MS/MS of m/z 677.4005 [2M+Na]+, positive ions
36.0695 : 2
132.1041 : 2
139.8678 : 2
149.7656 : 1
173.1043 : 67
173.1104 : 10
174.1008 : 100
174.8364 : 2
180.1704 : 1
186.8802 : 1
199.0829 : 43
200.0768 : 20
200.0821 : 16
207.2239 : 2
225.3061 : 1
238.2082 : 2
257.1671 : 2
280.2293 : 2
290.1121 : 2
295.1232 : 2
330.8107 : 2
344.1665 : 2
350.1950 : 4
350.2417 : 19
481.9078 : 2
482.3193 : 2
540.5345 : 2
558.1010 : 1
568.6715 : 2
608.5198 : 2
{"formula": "C18H25N5O", "rdbe": "9", "name": "3-{[6-(dimethylamino)pyridin-2-yl]methyl}-1-[1-(pyridin-2-yl)butyl]urea", "smiles": "CCCC(NC(=O)NCc1cccc(N(C)C)n1)c1ccccn1", "instrument": "Bruker timsTOF Pro 2", "collision_energy": "60 eV", "ccs": "266.2"}
